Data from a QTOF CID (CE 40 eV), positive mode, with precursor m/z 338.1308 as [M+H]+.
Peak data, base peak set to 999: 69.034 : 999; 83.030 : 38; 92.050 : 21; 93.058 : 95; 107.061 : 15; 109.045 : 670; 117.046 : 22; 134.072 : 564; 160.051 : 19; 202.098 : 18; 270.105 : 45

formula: C19H16FN3O2
name: N-[3-(5-cyclopropyl-1,2,4-oxadiazol-3-yl)phenyl]-2-(3-fluorophenyl)acetamide
smiles: O=C(Cc1cccc(F)c1)Nc1cccc(-c2noc(C3CC3)n2)c1
